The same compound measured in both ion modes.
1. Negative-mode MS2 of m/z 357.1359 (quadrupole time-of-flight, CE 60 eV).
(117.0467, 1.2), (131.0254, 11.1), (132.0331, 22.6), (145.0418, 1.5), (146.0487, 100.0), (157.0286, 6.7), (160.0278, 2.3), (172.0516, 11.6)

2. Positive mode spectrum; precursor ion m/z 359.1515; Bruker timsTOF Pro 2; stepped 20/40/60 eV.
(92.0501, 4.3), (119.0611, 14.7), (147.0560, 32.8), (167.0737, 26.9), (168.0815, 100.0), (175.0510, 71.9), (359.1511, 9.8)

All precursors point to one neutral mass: 358.1432 from 357.1359 as [M-H]-; 358.1442 from 359.1515 as [M+H]+.
formula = C21H18N4O2
fragments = from the [M-H]- precursor, 172.0516 C9H6N3O-; 146.0487 C8H6N2O-; 132.0331 C7H4N2O-; 131.0254 C7H3N2O-
name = 1-methyl-2-oxo-N-[phenyl(pyridin-2-yl)methyl]-2,3-dihydro-1H-1,3-benzodiazole-5-carboxamide
smiles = Cn1c(=O)[nH]c2cc(C(=O)NC(c3ccccc3)c3ccccn3)ccc21
